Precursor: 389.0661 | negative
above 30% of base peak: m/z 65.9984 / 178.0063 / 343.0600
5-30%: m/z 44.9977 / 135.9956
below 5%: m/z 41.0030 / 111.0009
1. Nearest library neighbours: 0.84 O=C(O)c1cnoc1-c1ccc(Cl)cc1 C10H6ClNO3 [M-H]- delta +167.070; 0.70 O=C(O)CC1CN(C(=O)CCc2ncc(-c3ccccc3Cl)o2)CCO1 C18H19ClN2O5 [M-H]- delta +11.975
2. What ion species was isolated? [M+HCOO]-
3. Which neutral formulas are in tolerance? C16H13ClN4O3 (+0.8 ppm), C14H15ClF2N4S (+1.4 ppm), C16H21ClO2S2 (+2.2 ppm), C11H13ClF4N4O2 (+4.6 ppm); 57 CHNOPSFCl formulas within 5 ppm
4. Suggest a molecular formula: C16H13ClN4O3
5. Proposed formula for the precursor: C17H14ClN4O5-
6. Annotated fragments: 343.0600 C16H12ClN4O3-; 178.0063 C9H5ClNO-; 65.9984 C3NO-
7. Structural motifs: amide; benzene ring; aryl chloride
8. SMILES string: Cn1nc(C(=O)NCc2cc(-c3ccc(Cl)cc3)on2)ccc1=O
9. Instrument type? Orbitrap ID-X, MSn scans merged into one pseudo-MS2
10. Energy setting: stepped or merged NCE 15/20/40/60
